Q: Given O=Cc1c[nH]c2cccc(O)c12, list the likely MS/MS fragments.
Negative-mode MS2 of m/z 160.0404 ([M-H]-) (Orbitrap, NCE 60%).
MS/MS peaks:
[41.9981,3]
[49.0080,3]
[102.0346,42] C7H4N-
[103.0425,4] C7H5N-
[104.0503,25] C7H6N-
[114.0348,5] C8H4N-
[121.0293,4]
[130.0297,3] C8H4NO-
[131.0375,100] C8H5NO-
[132.0453,64] C8H6NO-
[148.0403,73]
[158.0247,7]
